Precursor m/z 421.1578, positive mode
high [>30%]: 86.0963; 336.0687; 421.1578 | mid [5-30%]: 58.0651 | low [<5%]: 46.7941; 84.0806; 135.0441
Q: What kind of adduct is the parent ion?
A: [M+H]+
Q: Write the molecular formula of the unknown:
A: C24H24N2O3S
Q: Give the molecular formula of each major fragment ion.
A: 336.0687 C19H14NO3S+, 86.0963 C5H12N+, 58.0651 C3H8N+
Q: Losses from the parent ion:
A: C5H11N (piperidine) to 336.0687
Q: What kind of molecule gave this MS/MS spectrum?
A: Benzopyrans / 1-benzopyrans
Q: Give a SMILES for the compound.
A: CCc1cc2c(=O)c(-c3nc4ccccc4s3)coc2c(CN2CCCCC2)c1O
Q: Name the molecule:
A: SZL P1-41
Q: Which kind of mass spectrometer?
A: Orbitrap ID-X
Q: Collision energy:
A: NCE 20%
